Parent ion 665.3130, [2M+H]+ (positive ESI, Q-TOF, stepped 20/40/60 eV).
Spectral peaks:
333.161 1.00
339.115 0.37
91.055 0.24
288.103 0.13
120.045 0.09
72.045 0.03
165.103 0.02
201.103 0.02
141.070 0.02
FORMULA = C21H20N2O2
FRAGMENTS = 333.161 C21H21N2O2+; 288.103 C19H14NO2+; 91.055 C7H7+
DIAGNOSTIC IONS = 91.055 = benzyl/tropylium
SMILES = O=C(Cc1cccc2ccccc12)Nc1ccc(C(=O)N(C)C)cc1
